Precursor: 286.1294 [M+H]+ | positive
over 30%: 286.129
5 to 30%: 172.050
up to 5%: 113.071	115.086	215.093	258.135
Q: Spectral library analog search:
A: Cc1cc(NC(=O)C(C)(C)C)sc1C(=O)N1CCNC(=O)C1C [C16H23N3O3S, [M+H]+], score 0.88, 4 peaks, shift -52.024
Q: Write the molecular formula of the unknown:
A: C14H15N5O2
Q: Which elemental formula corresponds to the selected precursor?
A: C14H16N5O2+
Q: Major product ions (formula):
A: 172.050 C9H6N3O+
Q: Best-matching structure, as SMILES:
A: O=C1CN(C(=O)c2cn[nH]c2-c2ccncc2)CCCN1
Q: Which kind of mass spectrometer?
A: Orbitrap ID-X
Q: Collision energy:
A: 20% (normalized)
